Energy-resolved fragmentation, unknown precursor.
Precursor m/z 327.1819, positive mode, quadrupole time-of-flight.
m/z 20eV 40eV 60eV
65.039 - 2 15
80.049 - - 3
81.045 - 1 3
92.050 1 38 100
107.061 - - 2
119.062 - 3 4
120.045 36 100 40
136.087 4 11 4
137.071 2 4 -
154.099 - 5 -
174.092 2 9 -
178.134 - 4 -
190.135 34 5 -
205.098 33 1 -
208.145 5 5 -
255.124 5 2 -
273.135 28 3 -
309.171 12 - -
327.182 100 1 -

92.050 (C6H6N+) becomes the base peak at high energy, while 327.182 (C18H23N4O2+) holds that role at low energy.
adduct	[M+H]+
formula	C18H22N4O2
smiles	Cc1ccncc1C(=O)NC1CCOC1c1cnn(CC2CC2)c1
